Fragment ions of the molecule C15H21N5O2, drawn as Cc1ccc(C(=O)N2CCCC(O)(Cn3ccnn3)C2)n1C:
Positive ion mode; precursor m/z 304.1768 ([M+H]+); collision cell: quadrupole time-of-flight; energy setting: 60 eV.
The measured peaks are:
BIG PEAKS [> 30 %] | 122.061
MID-SIZE PEAKS [5–30 %] | 94.066, 77.039
SMALL PEAKS [≤ 5 %] | 93.057, 78.034
